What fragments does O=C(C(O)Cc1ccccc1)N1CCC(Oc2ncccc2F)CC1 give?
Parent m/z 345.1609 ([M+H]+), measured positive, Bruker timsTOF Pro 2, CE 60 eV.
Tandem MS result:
- Major, over 30%: 84.0813 [C5H10N+]	96.0247 [C5H3FN+]	103.0547 [C8H7+]	114.0354 [C5H5FNO+]
- Moderate, 5 to 30%: 67.0546 [C5H7+]	77.0390 [C6H5+]	79.0546 [C6H7+]	82.0657 [C5H8N+]	91.0548	105.0701 [C8H9+]	121.0651 [C8H9O+]
- Minor, up to 5%: 65.0391 [C5H5+]	76.0193	82.0287 [C4H4NO+]	102.0471	110.0604 [C6H8NO+]
